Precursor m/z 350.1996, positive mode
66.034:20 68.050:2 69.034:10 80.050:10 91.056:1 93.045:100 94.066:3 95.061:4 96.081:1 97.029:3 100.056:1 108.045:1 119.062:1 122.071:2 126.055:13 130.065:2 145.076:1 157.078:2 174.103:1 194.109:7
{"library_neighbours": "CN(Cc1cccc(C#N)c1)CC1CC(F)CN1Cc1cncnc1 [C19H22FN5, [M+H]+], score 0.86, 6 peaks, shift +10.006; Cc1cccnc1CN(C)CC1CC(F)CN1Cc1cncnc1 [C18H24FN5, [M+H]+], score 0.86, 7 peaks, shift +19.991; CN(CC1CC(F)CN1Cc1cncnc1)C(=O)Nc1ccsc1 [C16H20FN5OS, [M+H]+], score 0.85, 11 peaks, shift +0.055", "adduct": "[M+H]+", "neutral_mass": "349.1914", "candidate_formulas": "C12H27F4N5S (0.0 ppm), C9H26ClF2N9O (+1.8 ppm), C17H24FN5O2 (+2.6 ppm), C20H31NS2 (+7.2 ppm), C12H27N7O3S (+7.8 ppm); 29 CHNOPSFCl formulas within 10 ppm", "formula": "C17H24FN5O2", "groups": "amide; tertiary amine; pyrrolidine; pyrimidine", "smiles": "c1(CN2CC(F)CC2CN(C)C(=O)C2(C(=O)NC)CC2)cncnc1", "instrument": "Bruker timsTOF Pro 2", "collision_energy": "60 eV", "ccs": "178.6"}
